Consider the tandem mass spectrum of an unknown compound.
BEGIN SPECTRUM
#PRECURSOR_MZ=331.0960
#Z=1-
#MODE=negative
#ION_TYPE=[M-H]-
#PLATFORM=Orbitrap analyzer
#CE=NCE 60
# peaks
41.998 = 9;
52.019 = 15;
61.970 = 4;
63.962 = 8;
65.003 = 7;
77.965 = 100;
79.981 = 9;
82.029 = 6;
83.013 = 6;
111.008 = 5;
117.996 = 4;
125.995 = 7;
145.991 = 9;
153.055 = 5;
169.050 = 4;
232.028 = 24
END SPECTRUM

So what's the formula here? C13H20N2O6S. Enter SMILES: CCCCNC(=O)NS(=O)(=O)c1ccc(C(=O)OC(C)C)o1.
